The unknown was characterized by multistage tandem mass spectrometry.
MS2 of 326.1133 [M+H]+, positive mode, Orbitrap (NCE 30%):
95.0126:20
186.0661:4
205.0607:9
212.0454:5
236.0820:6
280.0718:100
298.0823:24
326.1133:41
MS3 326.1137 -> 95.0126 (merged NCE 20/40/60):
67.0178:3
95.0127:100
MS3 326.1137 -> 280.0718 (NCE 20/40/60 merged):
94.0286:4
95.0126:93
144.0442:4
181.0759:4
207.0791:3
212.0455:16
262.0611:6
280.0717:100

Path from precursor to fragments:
C17H16N3O4+ -(C12H13N3O2)-> C5H3O2+
C17H16N3O4+ -(C2H6O)-> C15H10N3O3+
{"formula": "C17H15N3O4", "smiles": "CCOC(=O)c1cnn(-c2ccccc2)c1NC(=O)c1ccco1"}
